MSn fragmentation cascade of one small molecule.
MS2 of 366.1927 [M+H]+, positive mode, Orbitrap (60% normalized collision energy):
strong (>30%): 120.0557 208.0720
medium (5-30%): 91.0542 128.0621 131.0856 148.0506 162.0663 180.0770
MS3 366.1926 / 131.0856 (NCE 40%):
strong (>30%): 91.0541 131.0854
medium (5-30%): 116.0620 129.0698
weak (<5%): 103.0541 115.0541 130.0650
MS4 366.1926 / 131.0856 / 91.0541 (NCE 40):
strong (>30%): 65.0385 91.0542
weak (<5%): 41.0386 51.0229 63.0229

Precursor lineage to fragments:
C20H24N5O2+, minus C10H13N5O2 gives C10H11+, minus C3H4 gives C7H7+
Formula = C20H23N5O2
Smiles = Cc1oc(-c2cnn(C)c2)nc1C(=O)N1CC(CN)C(c2ccccc2)C1
